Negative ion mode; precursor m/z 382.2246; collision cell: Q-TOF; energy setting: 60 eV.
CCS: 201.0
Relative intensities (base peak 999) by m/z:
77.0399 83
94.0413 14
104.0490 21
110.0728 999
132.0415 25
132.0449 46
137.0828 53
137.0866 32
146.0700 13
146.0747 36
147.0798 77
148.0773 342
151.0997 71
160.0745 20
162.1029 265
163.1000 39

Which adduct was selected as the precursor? [M-H]-
What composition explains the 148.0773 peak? C9H10NO-
Neutral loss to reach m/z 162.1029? C12H16N2O2
What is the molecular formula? C21H29N5O2
Structure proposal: CC(C)c1nc2n(n1)CCCC2NC(=O)CCN(Cc1ccccc1)C(C)=O
Record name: 3-(N-benzylacetamido)-N-[2-(propan-2-yl)-5H,6H,7H,8H-[1,2,4]triazolo[1,5-a]pyridin-8-yl]propanamide
